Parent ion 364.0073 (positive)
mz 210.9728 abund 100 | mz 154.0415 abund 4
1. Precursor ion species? [M+H-H2O]+
2. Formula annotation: C16H13Cl2N3O2S
3. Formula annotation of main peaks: 210.9728 C8H4ClN2OS+; 154.0415 C8H9ClN+
4. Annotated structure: O=C(NCC(O)c1cccc(Cl)c1)c1cn[nH]c1-c1ccc(Cl)s1
5. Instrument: Orbitrap ID-X
6. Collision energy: NCE 30%
